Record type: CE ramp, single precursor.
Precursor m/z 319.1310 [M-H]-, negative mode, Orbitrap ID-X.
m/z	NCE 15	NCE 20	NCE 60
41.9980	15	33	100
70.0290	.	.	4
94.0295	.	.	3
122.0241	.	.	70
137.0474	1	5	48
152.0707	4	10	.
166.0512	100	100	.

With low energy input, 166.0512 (C8H8NO3-) is the prominent product ion; with high energy input, 41.9980 (CNO-) is.
FRAGMENTS	166.0512 C8H8NO3-, 122.0241 C6H4NO2-, 41.9980 CNO-
FORMULA	C16H20N2O5
SMILES	COc1c(NC(=O)NCC(C)(O)c2ccco2)cccc1OC
